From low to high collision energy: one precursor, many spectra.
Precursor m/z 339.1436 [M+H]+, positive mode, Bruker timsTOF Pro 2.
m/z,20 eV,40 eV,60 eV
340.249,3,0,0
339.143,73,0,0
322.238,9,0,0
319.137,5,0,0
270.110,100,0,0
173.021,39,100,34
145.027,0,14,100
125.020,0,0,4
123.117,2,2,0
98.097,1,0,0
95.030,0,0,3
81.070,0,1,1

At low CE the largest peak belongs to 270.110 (C14H15F3NO+); by high CE, 145.027 (C7H4F3+) is largest.
What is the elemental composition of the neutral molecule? C16H17F3N4O
Report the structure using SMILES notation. O=C(c1ccc(C(F)F)c(F)c1)N1CCC(Cn2cncn2)CC1
